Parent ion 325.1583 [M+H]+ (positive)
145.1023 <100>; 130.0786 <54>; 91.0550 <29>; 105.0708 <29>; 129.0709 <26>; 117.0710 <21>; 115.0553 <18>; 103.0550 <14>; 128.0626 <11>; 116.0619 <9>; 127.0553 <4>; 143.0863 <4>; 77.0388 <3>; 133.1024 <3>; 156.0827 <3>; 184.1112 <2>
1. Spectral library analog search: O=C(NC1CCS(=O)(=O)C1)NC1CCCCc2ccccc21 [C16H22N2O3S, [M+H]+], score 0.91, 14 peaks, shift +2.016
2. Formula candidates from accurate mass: C16H24N2O3S (+0.8 ppm), C17H17FN6 (+3.6 ppm), C21H21FO2 (-4.7 ppm); 39 CHNOPSFCl formulas within 10 ppm
3. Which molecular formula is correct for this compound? C16H24N2O3S
4. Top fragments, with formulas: 145.1023 C11H13+, 130.0786 C10H10+, 129.0709 C10H9+, 128.0626 C10H8+, 117.0710 C9H9+, 105.0708 C8H9+, 103.0550 C8H7+, 91.0550 C7H7+
5. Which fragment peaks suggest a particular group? 91.0550 = benzyl/tropylium, 77.0388 = phenyl
6. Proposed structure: CC(C)c1ccc(C2(C(=O)NCCS(N)(=O)=O)CCC2)cc1
7. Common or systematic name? 1-[4-(propan-2-yl)phenyl]-N-(2-sulfamoylethyl)cyclobutane-1-carboxamide
8. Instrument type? Bruker timsTOF Pro 2
9. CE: 60 eV
10. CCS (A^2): 180.7
